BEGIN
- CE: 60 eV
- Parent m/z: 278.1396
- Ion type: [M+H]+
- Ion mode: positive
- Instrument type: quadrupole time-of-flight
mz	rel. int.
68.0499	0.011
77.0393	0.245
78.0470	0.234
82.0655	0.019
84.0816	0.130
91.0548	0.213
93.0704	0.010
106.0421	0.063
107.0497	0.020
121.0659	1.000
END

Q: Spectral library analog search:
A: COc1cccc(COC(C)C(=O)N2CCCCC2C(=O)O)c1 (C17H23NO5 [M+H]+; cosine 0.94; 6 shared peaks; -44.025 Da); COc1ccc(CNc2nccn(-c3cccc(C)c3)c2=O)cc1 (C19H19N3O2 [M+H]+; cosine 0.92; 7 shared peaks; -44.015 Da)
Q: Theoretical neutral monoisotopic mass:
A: 277.1314
Q: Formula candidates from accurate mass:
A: C15H19NO4 (+3.3 ppm), C13H16FN5O (-5.6 ppm), C10H19F4NO3 (+8.0 ppm), C6H18F3N7S (+9.6 ppm); 17 CHNOPSFCl formulas within 10 ppm
Q: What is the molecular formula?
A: C15H19NO4
Q: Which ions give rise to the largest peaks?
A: 121.0659 C8H9O+, 91.0548 C7H7+, 84.0816 C5H10N+, 78.0470 C6H6+, 77.0393 C6H5+
Q: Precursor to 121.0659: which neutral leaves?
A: C7H11NO3
Q: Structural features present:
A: carboxylic acid, amide, methoxy, benzene ring, pyrrolidine
Q: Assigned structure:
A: COc1ccc(CC(=O)N2CCC(C)(C(=O)O)C2)cc1
